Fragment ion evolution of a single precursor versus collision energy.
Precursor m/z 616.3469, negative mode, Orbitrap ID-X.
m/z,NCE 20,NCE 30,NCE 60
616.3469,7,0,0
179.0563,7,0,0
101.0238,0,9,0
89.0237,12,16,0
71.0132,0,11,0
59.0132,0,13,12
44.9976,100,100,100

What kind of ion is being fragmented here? [M+HCOO]-
Key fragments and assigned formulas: 71.0132 C3H3O2-; 59.0132 C2H3O2-; 44.9976 CHO2-
Composition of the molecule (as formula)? C33H49NO7
Which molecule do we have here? Veratrosine
Translate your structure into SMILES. Cc1c(C(C)C2NCC(C)CC2O)ccc2c1CC1C2CC=C2CC(OC3OC(CO)C(O)C(O)C3O)CCC21C
From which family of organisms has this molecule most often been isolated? Melanthiaceae
